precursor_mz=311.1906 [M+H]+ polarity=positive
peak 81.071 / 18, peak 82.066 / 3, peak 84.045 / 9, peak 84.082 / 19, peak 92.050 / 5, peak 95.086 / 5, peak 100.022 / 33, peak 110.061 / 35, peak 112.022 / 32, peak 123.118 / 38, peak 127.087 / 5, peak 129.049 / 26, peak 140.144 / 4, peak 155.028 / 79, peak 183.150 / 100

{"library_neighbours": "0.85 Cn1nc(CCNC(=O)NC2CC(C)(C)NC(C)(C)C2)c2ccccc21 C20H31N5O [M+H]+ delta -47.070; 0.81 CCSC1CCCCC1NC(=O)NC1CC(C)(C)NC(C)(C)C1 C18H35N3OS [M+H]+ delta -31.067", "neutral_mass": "310.1827", "formula": "C15H26N4OS", "smiles": "CC1(C)CC(NC(=O)NCCc2nccs2)CC(C)(C)N1", "instrument": "Bruker timsTOF Pro 2", "collision_energy": "40 eV", "ccs": "174.1"}
